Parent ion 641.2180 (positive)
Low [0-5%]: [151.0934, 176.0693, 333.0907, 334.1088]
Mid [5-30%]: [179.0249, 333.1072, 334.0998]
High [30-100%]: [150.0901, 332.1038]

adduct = [2M+Na]+
formula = C14H19N3O3S
smiles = O=C(Nc1nc2c(s1)COCC2)NC1CC(CO)C2CC12
instrument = Bruker timsTOF Pro 2
collision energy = stepped 20/40/60 eV
ccs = 260.8
